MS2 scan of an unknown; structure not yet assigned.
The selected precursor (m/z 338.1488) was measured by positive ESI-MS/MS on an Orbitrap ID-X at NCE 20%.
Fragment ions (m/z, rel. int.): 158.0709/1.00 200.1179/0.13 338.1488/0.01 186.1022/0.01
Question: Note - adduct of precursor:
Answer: [M+H]+
Question: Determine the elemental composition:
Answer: C19H19N3O3
Question: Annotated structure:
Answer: CC(C)n1nccc1-c1ncccc1COc1cccc(O)c1C=O
Question: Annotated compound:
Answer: Voxelotor
